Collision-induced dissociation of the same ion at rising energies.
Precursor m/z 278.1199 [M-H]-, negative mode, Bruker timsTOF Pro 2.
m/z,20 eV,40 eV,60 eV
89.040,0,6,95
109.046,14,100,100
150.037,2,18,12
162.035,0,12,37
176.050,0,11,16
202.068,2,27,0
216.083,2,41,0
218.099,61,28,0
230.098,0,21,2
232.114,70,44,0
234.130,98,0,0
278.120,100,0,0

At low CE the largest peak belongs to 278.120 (C15H17FNO3-); by high CE, 109.046 (C7H6F-) is largest.
{"fragments": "234.130 C14H17FNO-, 232.114 C14H15FNO-, 230.098 C14H13FNO-, 218.099 C13H13FNO-, 216.083 C13H11FNO-, 202.068 C12H9FNO-, 150.037 C8H5FNO-, 109.046 C7H6F-", "formula": "C15H18FNO3", "smiles": "Cc1cc(F)ccc1C(=O)N1CCCC(C)C1C(=O)O", "name": "1-(4-fluoro-2-methylbenzoyl)-3-methylpiperidine-2-carboxylic acid"}
